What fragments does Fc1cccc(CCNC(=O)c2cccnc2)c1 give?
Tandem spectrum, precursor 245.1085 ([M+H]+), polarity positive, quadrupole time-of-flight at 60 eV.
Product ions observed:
<5%: 107.0615 108.0449 [C6H6NO+] 135.0563 [C7H7N2O+]
5-30%: 77.0392 78.0345 103.0547 [C8H7+]
>30%: 79.0425 80.0499 [C5H6N+]
Collision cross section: 158.9
